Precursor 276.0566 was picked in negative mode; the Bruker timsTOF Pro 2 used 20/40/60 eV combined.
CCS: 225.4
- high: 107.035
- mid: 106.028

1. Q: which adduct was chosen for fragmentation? [M-H]-
2. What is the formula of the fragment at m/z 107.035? C4H3N4-
3. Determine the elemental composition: C11H11N5O2S
4. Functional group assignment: imidazole; thiazole
5. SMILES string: Cc1csc(=O)n1CCc1nc(-c2c[nH]cn2)no1
6. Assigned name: 3-{2-[3-(1H-imidazol-4-yl)-1,2,4-oxadiazol-5-yl]ethyl}-4-methyl-2,3-dihydro-1,3-thiazol-2-one
